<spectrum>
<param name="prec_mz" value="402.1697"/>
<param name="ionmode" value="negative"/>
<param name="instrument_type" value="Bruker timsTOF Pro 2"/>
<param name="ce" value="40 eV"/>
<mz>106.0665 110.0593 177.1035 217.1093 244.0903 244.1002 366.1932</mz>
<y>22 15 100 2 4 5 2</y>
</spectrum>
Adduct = [M+Cl]-
Candidate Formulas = C20H25N5O2 (-1.4 ppm), C11H27FN9O2P (-1.7 ppm), C20H30FNO2S (+5.9 ppm); 33 CHNOPSFCl formulas within 10 ppm
Formula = C20H25N5O2
Smiles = Cc1ccc(NC(=O)CN(C)C(=O)C2CCN(c3cnccn3)CC2)cc1
